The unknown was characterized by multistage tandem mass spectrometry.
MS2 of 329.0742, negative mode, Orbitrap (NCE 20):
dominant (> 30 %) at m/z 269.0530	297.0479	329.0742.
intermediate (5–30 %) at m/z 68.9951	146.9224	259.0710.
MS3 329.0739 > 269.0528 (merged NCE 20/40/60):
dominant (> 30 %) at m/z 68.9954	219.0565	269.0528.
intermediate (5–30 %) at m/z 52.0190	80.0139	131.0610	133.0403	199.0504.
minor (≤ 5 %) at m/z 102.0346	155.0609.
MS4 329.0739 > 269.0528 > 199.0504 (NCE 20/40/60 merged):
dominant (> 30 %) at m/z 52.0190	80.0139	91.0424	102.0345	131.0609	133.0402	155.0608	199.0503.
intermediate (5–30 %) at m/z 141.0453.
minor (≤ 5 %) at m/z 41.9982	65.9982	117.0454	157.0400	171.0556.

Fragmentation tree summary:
C14H12F3N2O4- -(C2H4O2)-> C12H8F3N2O2- -(CHF3)-> C11H7N2O2-
Question: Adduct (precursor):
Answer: [M-H]-
Question: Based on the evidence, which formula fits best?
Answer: C14H13F3N2O4
Question: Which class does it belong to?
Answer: Organoheterocyclic compounds > Azoles > Pyrazoles
Question: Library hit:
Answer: methyl 3,3,3-trifluoro-2-hydroxy-2-(5-methyl-3-oxo-2-phenyl-2,3-dihydro-1H-pyrazol-4-yl)propanoate
Question: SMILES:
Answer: COC(=O)C(O)(c1c(C)[nH]n(-c2ccccc2)c1=O)C(F)(F)F
